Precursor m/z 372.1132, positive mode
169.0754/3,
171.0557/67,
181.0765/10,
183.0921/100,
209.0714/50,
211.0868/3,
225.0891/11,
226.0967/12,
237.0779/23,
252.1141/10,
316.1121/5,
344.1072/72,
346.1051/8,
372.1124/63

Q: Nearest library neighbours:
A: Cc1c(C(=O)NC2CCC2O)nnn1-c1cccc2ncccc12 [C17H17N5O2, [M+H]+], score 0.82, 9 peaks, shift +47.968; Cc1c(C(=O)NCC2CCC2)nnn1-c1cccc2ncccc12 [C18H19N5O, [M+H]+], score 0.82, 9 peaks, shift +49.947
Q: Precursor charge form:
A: [M+H]+
Q: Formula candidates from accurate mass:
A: C18H23Cl2NO3 (+1.1 ppm), C17H17N5O3S (+1.9 ppm), C15H22N3O4PS (-2.5 ppm); 113 CHNOPSFCl formulas within 10 ppm
Q: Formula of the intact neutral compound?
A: C17H17N5O3S
Q: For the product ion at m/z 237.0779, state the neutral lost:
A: C4H9NO2S
Q: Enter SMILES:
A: Cc1c(C(=O)NC2CCS(=O)(=O)C2)nnn1-c1cccc2ncccc12
Q: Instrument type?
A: Bruker timsTOF Pro 2
Q: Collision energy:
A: 20 eV
Q: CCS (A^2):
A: 197.2
